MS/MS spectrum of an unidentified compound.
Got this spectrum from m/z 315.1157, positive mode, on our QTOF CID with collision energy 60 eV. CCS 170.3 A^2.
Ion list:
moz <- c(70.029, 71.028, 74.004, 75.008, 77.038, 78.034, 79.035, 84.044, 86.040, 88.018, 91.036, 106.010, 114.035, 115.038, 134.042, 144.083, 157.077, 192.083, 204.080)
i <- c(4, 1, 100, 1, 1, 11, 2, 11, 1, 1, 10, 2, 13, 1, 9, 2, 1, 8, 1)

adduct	[M+H]+
neutral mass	314.1078
precursor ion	C14H17F2N2O4+
formula	C14H16F2N2O4
groups	carboxylic acid, amide, pyridine, morpholine
smiles	FC(F)C1(C)CN(C(=O)c2ccc(C(=O)O)nc2)CC(C)O1
